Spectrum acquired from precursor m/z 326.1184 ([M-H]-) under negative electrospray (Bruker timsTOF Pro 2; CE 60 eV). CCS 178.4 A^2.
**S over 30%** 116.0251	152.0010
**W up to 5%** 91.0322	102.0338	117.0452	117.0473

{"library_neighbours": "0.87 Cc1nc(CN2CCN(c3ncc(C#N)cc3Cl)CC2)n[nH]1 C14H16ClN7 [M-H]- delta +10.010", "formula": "C17H18ClN5", "rdbe": "11", "smiles": "n1cccc(C2C(CNc3ncc(C#N)cc3Cl)CCN2C)c1", "name": "5-chloro-6-({[(2R,3S)-1-methyl-2-(pyridin-3-yl)pyrrolidin-3-yl]methyl}amino)pyridine-3-carbonitrile"}
